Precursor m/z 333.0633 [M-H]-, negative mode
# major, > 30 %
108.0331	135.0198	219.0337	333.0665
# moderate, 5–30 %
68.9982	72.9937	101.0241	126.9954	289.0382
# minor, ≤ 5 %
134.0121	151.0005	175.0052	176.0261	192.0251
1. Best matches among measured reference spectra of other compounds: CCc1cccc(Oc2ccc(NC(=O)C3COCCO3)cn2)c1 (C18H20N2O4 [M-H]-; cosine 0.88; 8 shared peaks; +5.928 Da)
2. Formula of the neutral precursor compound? C16H15ClN2O4
3. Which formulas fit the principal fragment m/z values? 219.0337 C11H8ClN2O-, 135.0198 C6H3N2O2-, 108.0331 C5H4N2O-, 101.0241 C4H5O3-, 68.9982 C3HO2-
4. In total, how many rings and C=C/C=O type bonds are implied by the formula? 10
5. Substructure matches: amide, benzene ring, pyridine, aryl chloride
6. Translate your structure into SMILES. c1cc(Oc2ccc(Cl)cc2)ncc1NC(=O)C1COCCO1
7. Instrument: Bruker timsTOF Pro 2
8. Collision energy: 40 eV
9. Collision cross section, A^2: 185.4
